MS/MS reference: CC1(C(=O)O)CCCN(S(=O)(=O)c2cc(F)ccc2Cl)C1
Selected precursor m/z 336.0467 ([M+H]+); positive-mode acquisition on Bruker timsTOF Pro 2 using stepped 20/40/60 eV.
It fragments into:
intense at m/z 290.043 [C12H14ClFNO2S+].
moderate at m/z 96.081 [C6H10N+] / 128.991 [C6H3ClF+] / 156.997 / 192.953 [C6H3ClFO2S+].
faint at m/z 82.065 [C5H8N+] / 108.984 [C6H2Cl+] / 176.958 [C6H3ClFOS+] / 194.968 [C6H5ClFO2S+].
